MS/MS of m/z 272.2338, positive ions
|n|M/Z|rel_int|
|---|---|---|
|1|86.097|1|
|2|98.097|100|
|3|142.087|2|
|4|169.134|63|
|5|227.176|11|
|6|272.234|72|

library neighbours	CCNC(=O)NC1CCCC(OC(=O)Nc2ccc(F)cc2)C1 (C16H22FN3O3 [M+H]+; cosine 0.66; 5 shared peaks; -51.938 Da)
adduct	[M+H]+
neutral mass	271.2260
candidate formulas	C14H29N3O2 (+2.0 ppm)
formula	C14H29N3O2
fragments	227.176 C12H23N2O2+, 169.134 C9H17N2O+, 98.097 C6H12N+
smiles	CCNC(=O)N1CCC(CN(CCO)C(C)C)CC1
name	N-ethyl-4-{[(2-hydroxyethyl)(propan-2-yl)amino]methyl}piperidine-1-carboxamide
instrument	Bruker timsTOF Pro 2
collision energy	20 eV
ccs	163.0
